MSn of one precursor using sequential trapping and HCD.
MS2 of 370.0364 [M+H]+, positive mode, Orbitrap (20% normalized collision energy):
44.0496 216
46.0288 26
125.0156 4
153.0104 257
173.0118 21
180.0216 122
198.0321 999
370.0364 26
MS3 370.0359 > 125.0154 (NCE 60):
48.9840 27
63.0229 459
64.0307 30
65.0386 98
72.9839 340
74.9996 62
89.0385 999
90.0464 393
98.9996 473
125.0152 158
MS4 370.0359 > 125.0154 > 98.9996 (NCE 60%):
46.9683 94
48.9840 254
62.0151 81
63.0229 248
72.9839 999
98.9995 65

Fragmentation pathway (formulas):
C15H14Cl2N3O4+ -(C8H8ClN3O4)-> C7H6Cl+ -(C2H2)-> C5H4Cl+
Q: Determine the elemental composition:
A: C15H13Cl2N3O4
Q: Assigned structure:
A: NCCOc1ccc(Cl)cc1C(=O)Nc1ccc([N+](=O)[O-])cc1Cl
